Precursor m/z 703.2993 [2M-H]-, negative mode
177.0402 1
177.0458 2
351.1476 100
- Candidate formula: C19H20N4O3
- Substructures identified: amide, methoxy, benzene ring, pyridine, imidazole
- Name: N-[1-(4-methoxyphenyl)cyclopentyl]-2-oxo-1H,2H,3H-imidazo[4,5-b]pyridine-6-carboxamide
- Structure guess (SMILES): COc1ccc(C2(NC(=O)c3cnc4[nH]c(=O)[nH]c4c3)CCCC2)cc1
- MS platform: Bruker timsTOF Pro 2
- Collision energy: stepped 20/40/60 eV
- CCS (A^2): 274.2
